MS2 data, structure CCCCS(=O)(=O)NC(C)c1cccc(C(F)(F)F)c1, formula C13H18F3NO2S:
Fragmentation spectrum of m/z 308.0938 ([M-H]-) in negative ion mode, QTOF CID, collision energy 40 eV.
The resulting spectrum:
(63.962) 48 [O2S-]
(64.970) 13 [HO2S-]
(77.978) 3 [CH2O2S-]
(104.988) 8 [C2H3NO2S-]
(121.033) 63 [C4H9O2S-]
(145.027) 100 [C7H4F3-]
(162.060) 24 [C6H12NO2S-]
(235.999) 6
Ion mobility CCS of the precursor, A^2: 168.2
